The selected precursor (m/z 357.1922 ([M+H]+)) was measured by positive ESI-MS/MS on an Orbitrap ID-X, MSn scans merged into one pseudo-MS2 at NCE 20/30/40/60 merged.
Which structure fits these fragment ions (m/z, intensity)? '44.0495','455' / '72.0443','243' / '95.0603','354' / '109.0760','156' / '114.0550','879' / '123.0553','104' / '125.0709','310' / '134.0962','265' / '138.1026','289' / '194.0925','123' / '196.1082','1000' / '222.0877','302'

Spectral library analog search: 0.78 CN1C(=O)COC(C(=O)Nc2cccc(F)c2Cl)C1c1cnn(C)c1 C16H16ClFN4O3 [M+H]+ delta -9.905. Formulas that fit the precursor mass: C19H24N4O3 (+0.2 ppm), C11H26ClFN8O2 (-0.6 ppm), C11H28N6O5S (+2.1 ppm), C15H28F3N2O2P (+2.5 ppm), C13H30Cl2N6O (-2.5 ppm); 26 CHNOPSFCl formulas within 5 ppm. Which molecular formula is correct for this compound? C19H24N4O3. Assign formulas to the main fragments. 222.0877 C10H12N3O3+; 196.1082 C9H14N3O2+; 138.1026 C7H12N3+; 134.0962 C9H12N+; 125.0709 C6H9N2O+; 114.0550 C5H8NO2+; 95.0603 C5H7N2+; 44.0495 C2H6N+. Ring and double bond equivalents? 10. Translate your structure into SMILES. CCc1cc(NC(=O)C2OCC(=O)N(C)C2c2cnn(C)c2)ccc1C. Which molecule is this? rac-(2R,3R)-N-(3-ethyl-4-methylphenyl)-4-methyl-3-(1-methyl-1H-pyrazol-4-yl)-5-oxomorpholine-2-carboxamide.
